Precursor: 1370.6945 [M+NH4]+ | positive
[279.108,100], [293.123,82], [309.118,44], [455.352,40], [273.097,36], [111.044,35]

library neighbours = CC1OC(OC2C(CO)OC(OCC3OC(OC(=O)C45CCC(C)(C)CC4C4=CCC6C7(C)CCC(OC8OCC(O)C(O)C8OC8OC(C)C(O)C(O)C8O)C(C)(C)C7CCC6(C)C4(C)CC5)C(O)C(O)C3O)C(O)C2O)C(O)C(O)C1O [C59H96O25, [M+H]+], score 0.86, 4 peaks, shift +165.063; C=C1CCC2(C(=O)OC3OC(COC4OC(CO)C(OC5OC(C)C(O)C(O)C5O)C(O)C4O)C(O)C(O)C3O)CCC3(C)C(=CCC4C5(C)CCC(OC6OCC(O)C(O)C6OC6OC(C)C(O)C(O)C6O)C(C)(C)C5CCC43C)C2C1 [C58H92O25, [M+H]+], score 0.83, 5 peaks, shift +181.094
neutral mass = 1352.6612
formula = C64H104O30
precursor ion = C64H108NO30+
smiles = CC1OC(OC2C(OC3CCC4(C)C(CCC5(C)C4CC=C4C6CC(C)(C)CCC6(C(=O)OC6OCC(O)C(O)C6OC6OC(C)C(OC7OC(CO)C(O)C(O)C7O)C(O)C6O)C(O)CC45C)C3(C)C)OC(CO)C(OC3OCC(O)C(O)C3O)C2O)C(O)C(O)C1O
name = Helianthoside 2
instrument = Orbitrap ID-X
collision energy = NCE 15
